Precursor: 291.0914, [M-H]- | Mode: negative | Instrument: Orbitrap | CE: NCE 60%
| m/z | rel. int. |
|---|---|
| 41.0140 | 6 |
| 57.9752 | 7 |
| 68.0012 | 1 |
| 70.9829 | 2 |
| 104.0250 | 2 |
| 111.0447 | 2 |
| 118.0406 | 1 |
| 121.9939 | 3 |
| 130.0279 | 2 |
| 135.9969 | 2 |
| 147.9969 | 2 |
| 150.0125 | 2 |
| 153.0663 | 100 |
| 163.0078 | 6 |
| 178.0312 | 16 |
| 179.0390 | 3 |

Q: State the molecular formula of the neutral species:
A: C13H16N4O2S
Q: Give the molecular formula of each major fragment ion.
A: 163.0078 C6H3N4S-
Q: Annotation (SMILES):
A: Cn1cc(-c2csc(NC(=O)C3CCOCC3)n2)cn1
